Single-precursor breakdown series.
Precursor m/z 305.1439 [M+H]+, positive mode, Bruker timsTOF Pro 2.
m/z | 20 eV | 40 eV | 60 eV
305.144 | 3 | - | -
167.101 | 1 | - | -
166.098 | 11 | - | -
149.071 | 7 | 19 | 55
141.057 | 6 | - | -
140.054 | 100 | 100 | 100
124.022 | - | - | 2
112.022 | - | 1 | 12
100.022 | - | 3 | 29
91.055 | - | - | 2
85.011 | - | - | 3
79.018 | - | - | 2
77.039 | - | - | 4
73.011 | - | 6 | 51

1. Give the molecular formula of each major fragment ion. 166.098 C8H12N3O+, 149.071 C8H9N2O+, 140.054 C7H10NS+, 100.022 C4H6NS+
2. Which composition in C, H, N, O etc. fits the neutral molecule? C15H20N4OS
3. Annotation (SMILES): Cc1cnc(C(C)(C)NC(=O)c2cc3n(n2)CCCC3)s1
4. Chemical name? N-[2-(5-methyl-1,3-thiazol-2-yl)propan-2-yl]-4H,5H,6H,7H-pyrazolo[1,5-a]pyridine-2-carboxamide
